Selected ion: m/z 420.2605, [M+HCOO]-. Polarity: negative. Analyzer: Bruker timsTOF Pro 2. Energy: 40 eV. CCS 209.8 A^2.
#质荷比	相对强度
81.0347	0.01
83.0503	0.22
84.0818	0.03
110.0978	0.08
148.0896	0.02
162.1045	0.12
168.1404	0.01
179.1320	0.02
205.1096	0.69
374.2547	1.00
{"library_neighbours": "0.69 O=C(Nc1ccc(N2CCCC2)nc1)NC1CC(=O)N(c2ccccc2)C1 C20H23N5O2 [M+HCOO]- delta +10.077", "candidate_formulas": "C19H37NO6 (+0.6 ppm), C20H41NOS2 (-1.8 ppm), C20H33N5O2 (-3.0 ppm), C15H33N7O4 (+7.7 ppm), C19H38ClN3O2 (-7.9 ppm); 12 CHNOPSFCl formulas within 10 ppm", "formula": "C20H33N5O2", "precursor_ion": "C21H34N5O4-", "neutral_losses": "CH2O2 (formic acid from the adduct) to 374.2547", "groups": "urea, morpholine", "smiles": "CC(C)c1nnc2n1CC(NC(=O)N1CC(C)(C)OC3(CCCC3)C1)CC2"}
